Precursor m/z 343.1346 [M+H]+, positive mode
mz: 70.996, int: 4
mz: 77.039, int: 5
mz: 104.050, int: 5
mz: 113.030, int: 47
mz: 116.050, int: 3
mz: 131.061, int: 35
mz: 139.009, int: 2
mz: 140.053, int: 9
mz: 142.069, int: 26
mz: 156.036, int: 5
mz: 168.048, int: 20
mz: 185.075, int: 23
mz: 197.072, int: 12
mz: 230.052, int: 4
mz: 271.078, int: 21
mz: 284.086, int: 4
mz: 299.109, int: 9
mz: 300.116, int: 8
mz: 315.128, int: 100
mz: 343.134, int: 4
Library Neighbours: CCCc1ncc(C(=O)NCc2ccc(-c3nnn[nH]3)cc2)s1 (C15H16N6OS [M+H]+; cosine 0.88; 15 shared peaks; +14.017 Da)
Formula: C16H18N6OS
Diagnostic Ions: 77.039 = phenyl
Smiles: CCCc1nc(C)c(C(=O)NCc2ccc(-c3nnn[nH]3)cc2)s1
Name: 4-methyl-2-propyl-N-{[4-(1H-1,2,3,4-tetrazol-5-yl)phenyl]methyl}-1,3-thiazole-5-carboxamide
Instrument: Bruker timsTOF Pro 2
Collision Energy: 20/40/60 eV combined
